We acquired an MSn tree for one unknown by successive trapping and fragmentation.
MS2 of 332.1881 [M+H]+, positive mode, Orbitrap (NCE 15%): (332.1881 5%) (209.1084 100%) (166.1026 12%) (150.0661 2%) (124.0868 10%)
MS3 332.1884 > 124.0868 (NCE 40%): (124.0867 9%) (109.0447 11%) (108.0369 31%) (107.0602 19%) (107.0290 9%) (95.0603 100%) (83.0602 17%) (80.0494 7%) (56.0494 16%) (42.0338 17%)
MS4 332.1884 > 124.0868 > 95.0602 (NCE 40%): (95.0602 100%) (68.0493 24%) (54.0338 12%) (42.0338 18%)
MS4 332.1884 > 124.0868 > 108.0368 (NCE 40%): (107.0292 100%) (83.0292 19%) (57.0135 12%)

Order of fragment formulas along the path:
C17H23FN5O+ -(C11H13FN2O)-> C6H10N3+ -(CH3N)-> C5H7N2+
formula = C17H22FN5O
smiles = Cc1nccc(CNC(=O)NC(C)c2cc(F)ccc2N(C)C)n1
